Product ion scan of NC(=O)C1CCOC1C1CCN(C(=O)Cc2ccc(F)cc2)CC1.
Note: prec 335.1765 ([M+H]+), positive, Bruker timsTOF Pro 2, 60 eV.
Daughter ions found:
109.046 → 100 (C7H6F+), 83.030 → 10, 91.055 → 10, 79.055 → 7 (C6H7+), 81.070 → 6 (C6H9+), 96.081 → 6 (C6H10N+), 77.039 → 6 (C6H5+), 107.086 → 5 (C8H11+), 182.118 → 5 (C10H16NO2+), 110.097 → 4 (C7H12N+), 67.054 → 4 (C5H7+), 152.108 → 3
